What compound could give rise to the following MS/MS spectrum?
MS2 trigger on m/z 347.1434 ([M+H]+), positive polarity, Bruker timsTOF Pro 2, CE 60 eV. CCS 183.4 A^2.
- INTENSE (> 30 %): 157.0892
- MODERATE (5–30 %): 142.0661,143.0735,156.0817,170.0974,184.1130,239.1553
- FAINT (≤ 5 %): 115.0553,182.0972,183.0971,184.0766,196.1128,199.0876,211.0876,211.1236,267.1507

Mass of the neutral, [M+H]+ basis: 347.1434 - 1.0073 = 346.1361 Da
Entry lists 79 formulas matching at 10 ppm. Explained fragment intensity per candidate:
C13H17F3N6O2 -1.1 ppm, 100%
C18H22N2O3S +2.9 ppm, 100%
C16H19FN6S -4.2 ppm, 100%
In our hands C18H22N2O3S and C13H17F3N6O2 covered the product ions equally; we went with C18H22N2O3S (+2.9 ppm, RDBE 9).
Fragment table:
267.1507 C17H19N2O+, loss of CH4O2S
239.1553 C16H19N2+, loss of C2H4O3S
184.0766 C12H10NO+, loss of C6H13NO2S
143.0735 C10H9N+, loss of C8H14NO3S
142.0661 C10H8N+, loss of C8H15NO3S
Fragment-to-structure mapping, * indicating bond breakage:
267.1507 *CC1CCCCN1C(=O)c1ccc2nc(C)ccc2c1
143.0735 *c1ccc2nc(C)ccc2c1
142.0661 *c1ccc2nc(C)ccc2c1
Identification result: 6-[2-(methanesulfonylmethyl)piperidine-1-carbonyl]-2-methylquinoline (C18H22N2O3S) with SMILES Cc1ccc2cc(C(=O)N3CCCCC3CS(C)(=O)=O)ccc2n1.
